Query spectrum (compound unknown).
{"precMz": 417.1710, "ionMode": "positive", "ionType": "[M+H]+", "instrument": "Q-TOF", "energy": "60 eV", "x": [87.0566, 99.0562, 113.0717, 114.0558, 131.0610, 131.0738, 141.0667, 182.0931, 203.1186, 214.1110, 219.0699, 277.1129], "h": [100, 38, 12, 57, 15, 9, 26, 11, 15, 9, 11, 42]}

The [M+H]+ assignment implies a neutral mass of 417.1710 - 1.0073 = 416.1637 Da.
Formula: C19H24N6O3S, +1.6 ppm, RDBE 11 (one of 156 candidates at 10 ppm).
Interpretation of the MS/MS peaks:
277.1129 C13H17N4OS+, loss of C6H8N2O2
219.0699 C10H11N4S+, loss of C9H14N2O3
141.0667 C6H9N2O2+, loss of C13H16N4OS
114.0558 C5H8NO2+, loss of C14H17N5OS
113.0717 C5H9N2O+, loss of C14H16N4O2S
99.0562 C4H7N2O+, loss of C15H18N4O2S
87.0566 C3H7N2O+, loss of C16H18N4O2S
Substructure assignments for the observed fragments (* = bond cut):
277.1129 *Sc1nnc(N2CCOCC2)n1-c1ccc(C)cc1
141.0667 *C(C)C(=O)N1CCNC1=O
87.0566 *N1CCNC1=O
Answer: C19H24N6O3S, Cc1ccc(-n2c(SC(C)C(=O)N3CCNC3=O)nnc2N2CCOCC2)cc1
